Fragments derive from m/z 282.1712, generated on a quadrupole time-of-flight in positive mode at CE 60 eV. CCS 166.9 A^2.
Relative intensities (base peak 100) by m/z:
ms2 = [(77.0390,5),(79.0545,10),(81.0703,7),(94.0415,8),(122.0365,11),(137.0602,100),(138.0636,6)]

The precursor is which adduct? [M+H]+
Neutral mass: 281.1627
Which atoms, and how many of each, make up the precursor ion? C15H24NO4+
Label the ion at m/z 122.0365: C7H6O2+
Precursor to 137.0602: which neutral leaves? C7H15NO2
Determine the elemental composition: C15H23NO4
rdbe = 5
SMILES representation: CCc1cc(C)c(C(=O)NCC(CC)(CC)C(=O)O)o1
Identity: 2-ethyl-2-{[(5-ethyl-3-methylfuran-2-yl)formamido]methyl}butanoic acid
